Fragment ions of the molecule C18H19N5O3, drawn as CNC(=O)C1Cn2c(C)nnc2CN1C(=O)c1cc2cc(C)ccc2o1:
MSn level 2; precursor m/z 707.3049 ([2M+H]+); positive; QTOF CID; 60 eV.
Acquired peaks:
96.056 (0.02)[C4H6N3+]  137.083 (0.04)[C6H9N4+]  159.043 (0.43)[C10H7O2+]  200.069 (0.05)[C12H10NO2+]  254.094 (0.04)[C14H12N3O2+]  259.108 (0.11)[C14H15N2O3+]  295.119 (0.42)[C16H15N4O2+]  323.114 (0.50)[C17H15N4O3+]  354.157 (1.00)[C18H20N5O3+].
